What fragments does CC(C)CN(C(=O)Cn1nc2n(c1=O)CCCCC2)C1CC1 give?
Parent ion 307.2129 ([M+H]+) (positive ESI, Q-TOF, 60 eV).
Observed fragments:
69.0705  4 C5H9+, 77.0397  5 C6H5+, 79.0548  8 C6H7+, 80.0501  4 C5H6N+, 81.0575  5 C5H7N+, 94.0656  3 C6H8N+, 96.0815  100 C6H10N+, 166.0983  62 C8H12N3O+
CCS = 174.9
